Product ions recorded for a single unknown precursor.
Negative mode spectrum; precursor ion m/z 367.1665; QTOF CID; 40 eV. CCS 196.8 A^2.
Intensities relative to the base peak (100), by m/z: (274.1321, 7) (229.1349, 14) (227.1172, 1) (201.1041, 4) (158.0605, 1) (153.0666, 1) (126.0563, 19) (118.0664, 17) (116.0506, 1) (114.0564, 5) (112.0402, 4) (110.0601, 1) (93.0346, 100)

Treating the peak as [M-H]- leaves a neutral of 367.1665 + 1.0073 = 368.1738 Da.
10 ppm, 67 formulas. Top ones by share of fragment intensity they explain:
C21H24N2O4 +0.5 ppm, 100%
C14H24N8O2S -1.4 ppm, 100%
C18H25FN2O5 -2.6 ppm, 100%
Candidate C21H24N2O4 preferred (+0.5 ppm, RDBE 11); candidates such as C14H24N8O2S achieve the same coverage only with more heteroatom kinds.
Fragment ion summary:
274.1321 C15H18N2O3-, loss of C6H5O
229.1349 C14H17N2O-, loss of C7H6O3
126.0563 C6H8NO2-, loss of C15H15NO2
118.0664 C8H8N-, loss of C13H15NO4
114.0564 C5H8NO2-, loss of C16H15NO2
112.0402 C5H6NO2-, loss of C16H17NO2
93.0346 C6H5O-, loss of C15H18N2O3
Proposed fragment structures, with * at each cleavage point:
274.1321 *Cc1ccc(CNC(=O)CN2CCCC2C(=O)O)cc1
229.1349 *Cc1ccc(CNC(=O)CN2CCCC2*)cc1
126.0563 *CN1CCCC1C(=O)O
118.0664 *Cc1ccc(CN*)cc1
The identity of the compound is O=C(CN1CCCC1C(=O)O)NCc1ccc(COc2ccccc2)cc1, formula C21H24N2O4.
